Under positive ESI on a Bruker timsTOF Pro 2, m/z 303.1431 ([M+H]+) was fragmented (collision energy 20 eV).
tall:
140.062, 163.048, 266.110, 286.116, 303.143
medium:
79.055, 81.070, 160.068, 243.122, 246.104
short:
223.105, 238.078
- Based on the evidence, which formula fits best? C13H17F3N4O
- Functional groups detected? amide, primary amine, pyrazole, trifluoromethyl
- Connectivity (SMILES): Cn1ncc(C(F)(F)F)c1CNC(=O)C1CC(N)C2CC12
